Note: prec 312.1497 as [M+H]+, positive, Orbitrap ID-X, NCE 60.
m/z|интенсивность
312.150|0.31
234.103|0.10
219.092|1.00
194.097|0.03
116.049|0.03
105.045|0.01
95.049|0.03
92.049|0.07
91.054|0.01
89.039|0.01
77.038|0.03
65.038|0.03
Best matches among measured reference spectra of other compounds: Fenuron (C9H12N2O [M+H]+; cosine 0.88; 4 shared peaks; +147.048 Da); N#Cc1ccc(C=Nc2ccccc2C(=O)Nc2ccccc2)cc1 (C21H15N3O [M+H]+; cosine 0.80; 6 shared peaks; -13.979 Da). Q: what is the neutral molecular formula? C21H17N3. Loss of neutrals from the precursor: C6H6 (benzene) to 234.103. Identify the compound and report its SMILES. Cc1ccc2nc(-c3ccccc3)nc(-c3ccc(N)cc3)c2c1.
